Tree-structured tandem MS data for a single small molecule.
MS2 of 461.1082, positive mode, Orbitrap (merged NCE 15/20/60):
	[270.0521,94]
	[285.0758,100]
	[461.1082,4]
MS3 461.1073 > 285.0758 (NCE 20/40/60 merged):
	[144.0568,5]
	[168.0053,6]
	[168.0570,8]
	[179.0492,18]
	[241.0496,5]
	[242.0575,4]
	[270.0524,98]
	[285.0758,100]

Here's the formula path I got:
C22H21O11+ -(C6H8O6)-> C16H13O5+
1. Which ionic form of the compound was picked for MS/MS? [M+H]+
2. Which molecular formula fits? C22H20O11
3. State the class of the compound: Flavonoid glycosides
4. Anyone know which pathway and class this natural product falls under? Shikimates and Phenylpropanoids > Flavonoids
5. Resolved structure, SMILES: COc1c(OC2OC(C(=O)O)C(O)C(O)C2O)cc(O)c2c(=O)cc(-c3ccccc3)oc12
6. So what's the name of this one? Wogonoside
